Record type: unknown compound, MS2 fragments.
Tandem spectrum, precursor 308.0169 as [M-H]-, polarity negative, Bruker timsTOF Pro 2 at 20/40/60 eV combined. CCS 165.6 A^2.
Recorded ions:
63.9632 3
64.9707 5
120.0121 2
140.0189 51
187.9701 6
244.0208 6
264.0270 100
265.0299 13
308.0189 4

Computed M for [M-H]-: 308.0169 + 1.0073 = 309.0242
75 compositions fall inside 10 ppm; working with C11H13ClFNO4S (+1.3 ppm; RDBE 5).
Identify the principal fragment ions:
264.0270 C10H12ClFNO2S-, loss of carbon dioxide (CO2)
244.0208 C10H11ClNO2S-, loss of CHFO2
187.9701 C7H5ClO2S-, loss of C4H7FNO2
140.0189 C3H7FNO2S-, loss of C8H5ClO2
64.9707 HO2S-, loss of C11H11ClFNO2
Q: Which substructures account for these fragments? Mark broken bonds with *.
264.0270 *c1cc(S(=O)(=O)N(C)CCF)cc(Cl)c1C
244.0208 *CCN(C)S(=O)(=O)c1cc(*)c(C)c(Cl)c1
187.9701 *c1cc(S(*)(=O)=O)cc(Cl)c1C
140.0189 *S(=O)(=O)N(C)CCF
All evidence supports C11H13ClFNO4S with the connectivity Cc1c(Cl)cc(S(=O)(=O)N(C)CCF)cc1C(=O)O.
